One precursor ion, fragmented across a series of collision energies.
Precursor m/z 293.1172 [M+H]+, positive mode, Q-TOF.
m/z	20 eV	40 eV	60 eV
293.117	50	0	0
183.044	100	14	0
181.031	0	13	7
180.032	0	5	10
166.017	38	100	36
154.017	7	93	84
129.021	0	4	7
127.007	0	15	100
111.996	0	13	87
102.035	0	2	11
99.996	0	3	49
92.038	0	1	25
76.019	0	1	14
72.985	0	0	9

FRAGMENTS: 183.044 C7H8ClN4+; 166.017 C7H5ClN3+; 154.017 C6H5ClN3+
FORMULA: C14H17ClN4O
SMILES: C=C(C)CC(C)C(=O)NCc1nnc2ccc(Cl)cn12
